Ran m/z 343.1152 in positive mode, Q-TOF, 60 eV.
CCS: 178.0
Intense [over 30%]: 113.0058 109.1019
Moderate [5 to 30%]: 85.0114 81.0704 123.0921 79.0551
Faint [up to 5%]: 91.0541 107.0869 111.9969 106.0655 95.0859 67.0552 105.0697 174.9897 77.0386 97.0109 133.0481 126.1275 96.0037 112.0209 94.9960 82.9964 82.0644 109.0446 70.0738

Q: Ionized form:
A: [M+H]+
Q: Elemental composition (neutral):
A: C15H22N2O3S2
Q: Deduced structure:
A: CS(=O)(=O)c1ccc(CNC(=O)NCC2CCCC23CC3)s1
